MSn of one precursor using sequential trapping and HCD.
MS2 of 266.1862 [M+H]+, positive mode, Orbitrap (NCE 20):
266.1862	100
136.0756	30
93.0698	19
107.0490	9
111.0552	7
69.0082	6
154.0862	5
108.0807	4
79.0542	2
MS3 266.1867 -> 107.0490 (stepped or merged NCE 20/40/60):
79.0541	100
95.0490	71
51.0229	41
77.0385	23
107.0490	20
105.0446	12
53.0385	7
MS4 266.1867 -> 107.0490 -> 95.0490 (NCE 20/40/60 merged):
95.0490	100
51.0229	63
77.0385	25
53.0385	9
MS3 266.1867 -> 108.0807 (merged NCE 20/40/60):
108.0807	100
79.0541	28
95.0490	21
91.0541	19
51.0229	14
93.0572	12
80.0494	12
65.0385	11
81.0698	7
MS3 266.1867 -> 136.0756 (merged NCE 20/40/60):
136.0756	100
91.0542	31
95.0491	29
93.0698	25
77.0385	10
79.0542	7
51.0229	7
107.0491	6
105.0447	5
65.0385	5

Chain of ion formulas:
C14H24N3O2+ -(C7H17N3O)-> C7H7O+ -(C)-> C6H7O+
C14H24N3O2+ -(C7H14N2O2)-> C7H10N+
C14H24N3O2+ -(C6H14N2O)-> C8H10NO+
{"formula": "C14H23N3O2", "smiles": "CCOC1CC2(CCN(c3nc(C(C)C)no3)C2)C1", "name": "2-ethoxy-6-[3-(propan-2-yl)-1,2,4-oxadiazol-5-yl]-6-azaspiro[3.4]octane"}
